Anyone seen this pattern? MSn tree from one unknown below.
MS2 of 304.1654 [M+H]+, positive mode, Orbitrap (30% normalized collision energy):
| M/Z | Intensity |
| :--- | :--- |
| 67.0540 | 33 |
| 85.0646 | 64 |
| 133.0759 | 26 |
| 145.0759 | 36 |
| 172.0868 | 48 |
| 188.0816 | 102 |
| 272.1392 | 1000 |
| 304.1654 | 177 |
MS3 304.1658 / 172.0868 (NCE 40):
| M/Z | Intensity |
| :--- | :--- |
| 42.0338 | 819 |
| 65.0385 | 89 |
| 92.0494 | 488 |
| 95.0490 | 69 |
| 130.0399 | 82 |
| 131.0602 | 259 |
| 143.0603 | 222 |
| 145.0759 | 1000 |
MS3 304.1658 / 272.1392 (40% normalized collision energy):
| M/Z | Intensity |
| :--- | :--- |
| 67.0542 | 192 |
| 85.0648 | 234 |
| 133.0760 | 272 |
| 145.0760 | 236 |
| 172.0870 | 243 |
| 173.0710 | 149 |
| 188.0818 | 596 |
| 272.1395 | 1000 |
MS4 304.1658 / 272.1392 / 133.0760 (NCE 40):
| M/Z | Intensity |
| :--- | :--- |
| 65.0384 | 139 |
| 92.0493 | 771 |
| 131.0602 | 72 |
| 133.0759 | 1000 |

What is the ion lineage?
C16H22N3O3+, minus C6H12O3 gives C10H10N3+
C16H22N3O3+, minus CH4O gives C15H18N3O2+, minus C7H9NO2 gives C8H9N2+
formula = C16H21N3O3
smiles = COCc1nc2ccccc2n1CC(=O)NCC1CCCO1
